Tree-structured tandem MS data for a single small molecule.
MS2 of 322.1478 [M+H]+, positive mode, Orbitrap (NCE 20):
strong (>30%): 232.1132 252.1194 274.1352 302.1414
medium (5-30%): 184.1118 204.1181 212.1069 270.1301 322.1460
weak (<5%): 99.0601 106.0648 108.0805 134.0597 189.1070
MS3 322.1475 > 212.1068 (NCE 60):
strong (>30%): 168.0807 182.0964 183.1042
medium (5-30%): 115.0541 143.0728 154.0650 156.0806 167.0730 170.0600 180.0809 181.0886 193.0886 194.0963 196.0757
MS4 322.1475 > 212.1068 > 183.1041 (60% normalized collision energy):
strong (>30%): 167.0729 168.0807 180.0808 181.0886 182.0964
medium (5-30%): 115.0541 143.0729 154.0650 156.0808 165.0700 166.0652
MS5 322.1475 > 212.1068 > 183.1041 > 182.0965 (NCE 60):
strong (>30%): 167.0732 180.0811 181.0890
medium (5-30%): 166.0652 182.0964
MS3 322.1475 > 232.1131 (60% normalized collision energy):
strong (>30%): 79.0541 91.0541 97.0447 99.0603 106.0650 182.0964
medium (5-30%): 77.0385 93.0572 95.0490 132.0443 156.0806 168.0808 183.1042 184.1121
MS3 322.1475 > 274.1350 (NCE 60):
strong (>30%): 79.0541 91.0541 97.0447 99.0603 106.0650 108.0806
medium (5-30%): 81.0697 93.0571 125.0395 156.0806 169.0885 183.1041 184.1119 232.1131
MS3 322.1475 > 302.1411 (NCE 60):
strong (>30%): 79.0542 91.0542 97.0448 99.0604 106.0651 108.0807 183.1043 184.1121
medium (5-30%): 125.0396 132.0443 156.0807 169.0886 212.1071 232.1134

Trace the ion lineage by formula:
C15H18F2N5O+ -(CH4F2N4)-> C14H14NO+ -(CHO)-> C13H13N+ -(H)-> C13H12N+
C15H18F2N5O+ -(CH3FN4)-> C14H15FNO+
C15H18F2N5O+ -(FHN2)-> C15H17FN3O+
C15H18F2N5O+ -(FH)-> C15H17FN5O+
- State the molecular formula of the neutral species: C15H17F2N5O
- Any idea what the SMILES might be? O=C(Nc1cccc(Cc2nn[nH]n2)c1)C1CCCC(F)(F)C1
